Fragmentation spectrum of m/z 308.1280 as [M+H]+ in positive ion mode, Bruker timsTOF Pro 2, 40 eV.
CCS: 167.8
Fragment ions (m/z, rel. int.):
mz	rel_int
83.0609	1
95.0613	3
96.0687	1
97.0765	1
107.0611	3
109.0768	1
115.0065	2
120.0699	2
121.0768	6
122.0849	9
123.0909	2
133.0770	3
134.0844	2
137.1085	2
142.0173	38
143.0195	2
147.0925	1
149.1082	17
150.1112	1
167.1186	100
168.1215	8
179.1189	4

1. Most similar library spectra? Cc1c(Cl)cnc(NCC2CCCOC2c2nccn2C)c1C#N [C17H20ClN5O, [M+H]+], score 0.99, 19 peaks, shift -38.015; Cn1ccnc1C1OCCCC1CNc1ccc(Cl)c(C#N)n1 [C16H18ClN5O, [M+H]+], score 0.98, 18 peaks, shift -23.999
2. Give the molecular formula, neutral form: C14H18ClN5O
3. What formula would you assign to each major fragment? 179.1189 C10H15N2O+, 167.1186 C9H15N2O+, 149.1082 C9H13N2+, 142.0173 C5H5ClN3+, 122.0849 C7H10N2+, 121.0768 C7H9N2+, 95.0613 C5H7N2+
4. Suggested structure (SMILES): Cn1ccnc1C1OCCCC1CNc1ncc(Cl)cn1
